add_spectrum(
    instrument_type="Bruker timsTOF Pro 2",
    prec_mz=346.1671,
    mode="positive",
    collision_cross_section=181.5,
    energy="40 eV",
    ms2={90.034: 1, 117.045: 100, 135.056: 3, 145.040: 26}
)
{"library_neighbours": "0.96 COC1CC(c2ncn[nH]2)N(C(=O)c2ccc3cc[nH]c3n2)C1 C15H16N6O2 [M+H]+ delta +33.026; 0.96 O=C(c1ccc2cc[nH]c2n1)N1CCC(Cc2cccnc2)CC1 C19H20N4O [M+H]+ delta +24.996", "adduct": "[M+H]+", "neutral_mass": "345.1590", "candidate_formulas": "C9H24FN7O4S (+1.1 ppm), C20H19N5O (+2.5 ppm), C11H26Cl2FN7 (-3.6 ppm), C11H27N3O7S (+8.3 ppm), C13H26ClF2N3O3 (-9.4 ppm); 46 CHNOPSFCl formulas within 10 ppm", "formula": "C20H19N5O", "fragments": "145.040 C8H5N2O+, 117.045 C7H5N2+", "smiles": "O=C(c1ccc2cc[nH]c2n1)N1CCC(c2c[nH]c3ncccc23)CC1"}
